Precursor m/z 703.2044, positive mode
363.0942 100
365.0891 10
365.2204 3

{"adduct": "[2M+Na]+", "formula": "C13H19F3N2O3S", "instrument": "Bruker timsTOF Pro 2", "collision_energy": "40 eV", "ccs": "235.1"}
